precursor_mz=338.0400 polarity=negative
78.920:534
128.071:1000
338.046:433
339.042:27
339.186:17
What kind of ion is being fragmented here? [M-H]-
Composition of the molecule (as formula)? C15H18BrNO3
For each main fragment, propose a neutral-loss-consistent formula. 128.071 C6H10NO2-; 78.920 Br-
Can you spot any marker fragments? 78.920 = bromide
What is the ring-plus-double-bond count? 7
Q: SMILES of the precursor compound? O=C(O)C1CCCN(C(=O)CCc2ccccc2Br)C1
Instrument: Bruker timsTOF Pro 2
CE: stepped 20/40/60 eV
CCS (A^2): 169.8
